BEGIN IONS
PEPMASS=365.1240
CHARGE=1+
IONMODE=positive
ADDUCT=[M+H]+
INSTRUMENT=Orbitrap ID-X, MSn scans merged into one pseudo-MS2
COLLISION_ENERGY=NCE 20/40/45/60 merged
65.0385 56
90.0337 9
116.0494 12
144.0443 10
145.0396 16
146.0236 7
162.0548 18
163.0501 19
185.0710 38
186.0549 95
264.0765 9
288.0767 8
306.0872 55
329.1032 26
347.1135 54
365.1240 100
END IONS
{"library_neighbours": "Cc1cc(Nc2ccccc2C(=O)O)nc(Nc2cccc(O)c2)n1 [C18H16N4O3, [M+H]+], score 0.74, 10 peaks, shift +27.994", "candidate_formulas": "C19H16N4O4 (-1.2 ppm), C12H21FN6O2S2 (+4.3 ppm), C12H13F5N8 (-4.4 ppm); 57 CHNOPSFCl formulas within 5 ppm", "formula": "C19H16N4O4", "fragments": "347.1135 C19H15N4O3+; 329.1032 C19H13N4O2+; 288.0767 C17H10N3O2+; 90.0337 C6H4N+", "class": "Benzoic acids and derivatives", "smiles": "Cc1cc(Nc2ccccc2C(=O)O)nc(Nc2ccc(C(=O)O)cc2)n1", "name": "Bisanilinopyrimidine, 3k"}
